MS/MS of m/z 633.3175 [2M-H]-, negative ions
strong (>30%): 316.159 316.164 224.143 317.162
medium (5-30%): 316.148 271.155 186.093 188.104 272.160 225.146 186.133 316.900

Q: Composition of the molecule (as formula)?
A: C18H23NO4
Q: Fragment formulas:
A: 316.159 C18H22NO4-, 224.143 C16H18N-, 186.093 C12H12NO-
Q: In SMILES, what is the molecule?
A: O=C(O)CN(C(=O)c1ccc2c(c1)CCCC2)C1CCOCC1
Q: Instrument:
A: Bruker timsTOF Pro 2
Q: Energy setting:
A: 40 eV
Q: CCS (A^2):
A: 253.2
